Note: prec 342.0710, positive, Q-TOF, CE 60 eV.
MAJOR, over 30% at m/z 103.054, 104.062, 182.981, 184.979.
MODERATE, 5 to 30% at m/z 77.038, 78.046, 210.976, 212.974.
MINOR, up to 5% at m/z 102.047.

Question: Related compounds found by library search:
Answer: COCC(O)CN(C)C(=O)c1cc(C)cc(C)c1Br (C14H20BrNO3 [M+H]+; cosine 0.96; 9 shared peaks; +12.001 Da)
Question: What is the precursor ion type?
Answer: [M+H]+
Question: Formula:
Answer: C15H20BrNO3
Question: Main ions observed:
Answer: 210.976 C9H8BrO+, 182.981 C8H8Br+, 104.062 C8H8+, 103.054 C8H7+, 78.046 C6H6+, 77.038 C6H5+
Question: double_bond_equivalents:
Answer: 6
Question: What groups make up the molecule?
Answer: amide; alcohol; benzene ring; morpholine; aryl bromide
Question: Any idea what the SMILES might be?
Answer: Cc1cc(C(=O)N2CC(CO)OCC2C)c(C)cc1Br
